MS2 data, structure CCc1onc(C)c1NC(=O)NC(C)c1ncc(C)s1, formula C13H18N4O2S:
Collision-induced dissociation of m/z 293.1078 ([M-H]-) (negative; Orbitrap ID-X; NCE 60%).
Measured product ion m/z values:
MZ,INTENSITY
41.9980,999
98.0064,471
64.0187,419
84.0449,220
111.0196,108
